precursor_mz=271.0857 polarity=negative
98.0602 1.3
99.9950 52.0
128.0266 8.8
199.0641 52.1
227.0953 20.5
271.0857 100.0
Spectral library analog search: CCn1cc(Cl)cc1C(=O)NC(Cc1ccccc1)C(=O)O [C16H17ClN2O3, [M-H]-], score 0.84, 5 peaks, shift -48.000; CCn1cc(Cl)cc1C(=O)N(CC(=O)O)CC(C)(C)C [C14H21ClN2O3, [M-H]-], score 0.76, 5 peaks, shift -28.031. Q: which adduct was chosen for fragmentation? [M-H]-. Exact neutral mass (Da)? 272.0928. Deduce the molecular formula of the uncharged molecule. C12H17ClN2O3. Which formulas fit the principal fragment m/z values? 227.0953 C11H16ClN2O-; 199.0641 C9H12ClN2O-; 128.0266 C6H7ClN-; 99.9950 C4H3ClN-. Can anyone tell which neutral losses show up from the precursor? CO2 (carbon dioxide) to 227.0953. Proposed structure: CC(C)C(NC(=O)c1cc(Cl)cn1CC)C(=O)O. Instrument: Bruker timsTOF Pro 2. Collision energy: 20 eV. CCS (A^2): 166.5.
